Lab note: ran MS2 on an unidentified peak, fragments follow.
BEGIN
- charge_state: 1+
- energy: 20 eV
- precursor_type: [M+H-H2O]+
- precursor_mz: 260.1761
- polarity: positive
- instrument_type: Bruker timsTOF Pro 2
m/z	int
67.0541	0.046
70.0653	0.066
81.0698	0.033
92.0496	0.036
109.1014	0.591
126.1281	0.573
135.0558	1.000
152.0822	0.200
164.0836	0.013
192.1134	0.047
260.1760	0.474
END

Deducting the [M+H-H2O]+ adduct from the precursor gives 260.1761 + 17.0033 = 277.1794 Da.
Entry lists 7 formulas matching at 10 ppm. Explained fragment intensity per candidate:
C15H23N3O2 +1.3 ppm, 99%
C12H24FN3O3 -2.8 ppm, 51%
C8H20FN9O +6.9 ppm, 52%
Formula C15H23N3O2 matches the most product ion signal (+1.3 ppm, 6 rings plus double bonds).
Main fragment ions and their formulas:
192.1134 C10H14N3O+, loss of C5H8
152.0822 C7H10N3O+, loss of C8H12
135.0558 C7H7N2O+, loss of C8H15N
126.1281 C8H16N+, loss of C7H6N2O
109.1014 C8H13+, loss of C7H9N3O
70.0653 C4H8N+, loss of C11H14N2O
67.0541 C5H7+, loss of C10H15N3O
Portions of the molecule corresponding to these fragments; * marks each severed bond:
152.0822 *NC(=O)NCc1cccnc1
135.0558 *C(=O)NCc1cccnc1
126.1281 *NCC1(C(*)C(C)C)CC1
109.1014 *CC1(C(*)C(C)C)CC1
This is 3-{[1-(1-hydroxy-2-methylpropyl)cyclopropyl]methyl}-1-[(pyridin-3-yl)methyl]urea (C15H23N3O2): CC(C)C(O)C1(CNC(=O)NCc2cccnc2)CC1
